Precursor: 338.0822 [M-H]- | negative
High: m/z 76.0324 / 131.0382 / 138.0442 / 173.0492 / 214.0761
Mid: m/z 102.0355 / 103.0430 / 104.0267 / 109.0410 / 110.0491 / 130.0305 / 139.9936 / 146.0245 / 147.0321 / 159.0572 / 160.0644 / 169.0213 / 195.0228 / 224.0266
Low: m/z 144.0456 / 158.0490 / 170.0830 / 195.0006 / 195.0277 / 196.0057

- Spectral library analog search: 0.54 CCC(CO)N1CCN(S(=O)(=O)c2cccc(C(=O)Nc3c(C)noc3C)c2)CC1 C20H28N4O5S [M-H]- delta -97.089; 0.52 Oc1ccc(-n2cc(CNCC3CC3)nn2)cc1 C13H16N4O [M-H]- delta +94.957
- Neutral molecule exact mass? 339.0889
- Which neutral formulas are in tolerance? C9H20F3N3O3S2 (-1.0 ppm), C14H17N3O5S (+1.7 ppm), C12H20ClFN3O3P (-5.9 ppm), C10H13N9O3S (+9.6 ppm); 85 CHNOPSFCl formulas within 10 ppm
- Identify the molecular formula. C14H17N3O5S
- Which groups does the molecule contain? amide, sulfonamide, benzene ring
- Deduced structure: CON(C)S(=O)(=O)c1cccc(C(=O)Nc2c(C)noc2C)c1
- Which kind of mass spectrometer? Bruker timsTOF Pro 2
- Collision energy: 40 eV
- Collision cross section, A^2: 179.7
